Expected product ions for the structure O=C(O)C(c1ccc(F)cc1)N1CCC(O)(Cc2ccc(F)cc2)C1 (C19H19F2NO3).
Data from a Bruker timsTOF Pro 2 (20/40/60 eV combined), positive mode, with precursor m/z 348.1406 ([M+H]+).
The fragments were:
intense (30-100%) at m/z 97.046, 109.046, 125.041, 153.035, 178.104, 330.131 [C19H18F2NO2+], 348.141 [C19H20F2NO3+].
moderate (5-30%) at m/z 77.040.
